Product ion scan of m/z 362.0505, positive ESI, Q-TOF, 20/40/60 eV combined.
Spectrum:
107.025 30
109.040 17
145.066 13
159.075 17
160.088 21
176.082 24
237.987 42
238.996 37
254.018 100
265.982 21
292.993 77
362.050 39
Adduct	[M+H]+
Formula	C16H16BrN3O2
Groups	amide, methoxy, benzene ring, pyrrolidine, pyrimidine, aryl bromide
Smiles	COc1ccc(Br)cc1C1CCCN1C(=O)c1cncnc1
